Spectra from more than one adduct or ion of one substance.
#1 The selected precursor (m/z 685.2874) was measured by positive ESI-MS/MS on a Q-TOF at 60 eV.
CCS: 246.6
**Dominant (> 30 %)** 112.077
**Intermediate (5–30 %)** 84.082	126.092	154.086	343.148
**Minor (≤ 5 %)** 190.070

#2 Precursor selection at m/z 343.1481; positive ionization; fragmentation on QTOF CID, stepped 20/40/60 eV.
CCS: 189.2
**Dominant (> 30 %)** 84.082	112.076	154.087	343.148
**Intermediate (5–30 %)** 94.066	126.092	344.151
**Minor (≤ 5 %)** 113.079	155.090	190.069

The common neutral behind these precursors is 342.1401 from 685.2874 as [2M+H]+, 342.1408 from 343.1481 as [M+H]+.
- Determine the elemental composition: C19H22N2O2S
- Give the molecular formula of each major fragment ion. from the [M+H]+ precursor, 154.087 C8H12NO2+; 126.092 C7H12NO+; 112.076 C6H10NO+; 94.066 C6H8N+; 84.082 C5H10N+
- Give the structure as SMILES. CC(=O)N1CCC(C(=O)Nc2cccc(-c3sccc3C)c2)CC1
